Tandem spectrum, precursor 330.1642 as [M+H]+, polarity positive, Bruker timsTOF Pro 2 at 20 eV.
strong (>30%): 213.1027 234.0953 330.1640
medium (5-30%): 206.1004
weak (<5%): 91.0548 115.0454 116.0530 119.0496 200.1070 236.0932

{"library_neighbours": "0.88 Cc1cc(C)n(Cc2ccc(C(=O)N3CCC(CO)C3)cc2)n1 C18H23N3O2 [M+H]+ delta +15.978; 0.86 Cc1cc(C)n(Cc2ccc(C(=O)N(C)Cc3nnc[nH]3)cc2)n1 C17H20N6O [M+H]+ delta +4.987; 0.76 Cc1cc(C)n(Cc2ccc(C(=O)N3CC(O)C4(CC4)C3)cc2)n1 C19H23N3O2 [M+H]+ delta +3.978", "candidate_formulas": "C18H23N3OS (+2.2 ppm), C8H24FN9S2 (-3.3 ppm), C15H21F2N3O3 (+5.5 ppm), C13H23F4N3S (+6.2 ppm), C9H22F2N7O2P (+8.7 ppm); 39 CHNOPSFCl formulas within 10 ppm", "formula": "C18H23N3OS", "precursor_ion": "C18H24N3OS+", "groups": "amide; thioether; benzene ring; pyrazole", "smiles": "C(=O)(c1ccc(Cn2nc(C)cc2C)cc1)N1CCCSCC1"}
